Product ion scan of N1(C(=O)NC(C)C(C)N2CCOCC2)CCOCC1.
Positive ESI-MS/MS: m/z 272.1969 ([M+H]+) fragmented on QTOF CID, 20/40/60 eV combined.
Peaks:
70.0290:17[C3H4NO+] 88.0759:12[C4H10NO+] 114.0553:34[C5H8NO2+] 142.1231:5[C8H16NO+] 185.1291:100[C9H17N2O2+] 272.1974:42[C13H26N3O3+]
